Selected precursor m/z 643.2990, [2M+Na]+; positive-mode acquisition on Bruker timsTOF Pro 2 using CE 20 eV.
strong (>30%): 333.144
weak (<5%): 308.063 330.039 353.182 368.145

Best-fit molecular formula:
C16H18N6O
Parent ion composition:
C32H36N12NaO2+
What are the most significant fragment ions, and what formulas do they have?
333.144 C16H18N6NaO+
